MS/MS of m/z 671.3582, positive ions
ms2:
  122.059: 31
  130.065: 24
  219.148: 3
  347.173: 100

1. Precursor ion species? [2M+Na]+
2. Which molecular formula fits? C20H24N2O2
3. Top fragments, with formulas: 347.173 C20H24N2NaO2+, 122.059 C7H8NO+
4. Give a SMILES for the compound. c1cccc2cc(C3CC3NC(=O)NC3CCCOCC3)ccc12
5. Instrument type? Bruker timsTOF Pro 2
6. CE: 60 eV
7. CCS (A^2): 252.5
